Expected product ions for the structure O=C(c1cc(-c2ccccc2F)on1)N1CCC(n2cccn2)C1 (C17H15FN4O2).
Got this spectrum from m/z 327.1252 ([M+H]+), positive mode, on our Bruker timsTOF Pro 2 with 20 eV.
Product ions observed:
327.1255	100	C17H16FN4O2+
164.0825	89
259.0884	72	C14H12FN2O2+
190.0310	10	C10H5FNO2+
121.0764	9	C7H9N2+
96.0444	7	C5H6NO+
123.0245	4
Collision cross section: 174.7
